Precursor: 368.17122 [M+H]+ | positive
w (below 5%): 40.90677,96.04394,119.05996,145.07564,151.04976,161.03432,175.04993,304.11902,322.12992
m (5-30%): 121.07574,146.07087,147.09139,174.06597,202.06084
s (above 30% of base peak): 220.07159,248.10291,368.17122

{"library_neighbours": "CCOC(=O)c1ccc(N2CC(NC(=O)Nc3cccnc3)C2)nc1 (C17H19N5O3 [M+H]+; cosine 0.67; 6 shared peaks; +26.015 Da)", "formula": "C19H21N5O3", "precursor_ion": "C19H22N5O3+", "fragments": "248.10291 C12H14N3O3+; 220.07159 C10H10N3O3+; 146.07087 C8H8N3+", "rdbe": "12", "smiles": "CCOC(=O)c1c(C)oc2ncnc(N3CCN(c4ccccn4)CC3)c12", "name": "ETHYL 6-METHYL-4-[4-(PYRIDIN-2-YL)PIPERAZIN-1-YL]FURO[2,3-D]PYRIMIDINE-5-CARBOXYLATE", "instrument": "Orbitrap ID-X", "collision_energy": "merged NCE 20/30/60"}
